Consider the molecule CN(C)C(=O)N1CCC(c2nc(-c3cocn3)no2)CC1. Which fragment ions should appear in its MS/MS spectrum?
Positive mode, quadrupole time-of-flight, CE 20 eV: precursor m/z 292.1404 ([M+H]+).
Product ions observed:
[72.045, 7], [110.060, 3], [136.015, 3], [176.082, 4], [204.078, 3], [219.088, 6], [221.104, 4], [247.083, 100], [292.141, 11]
Collision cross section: 161.7
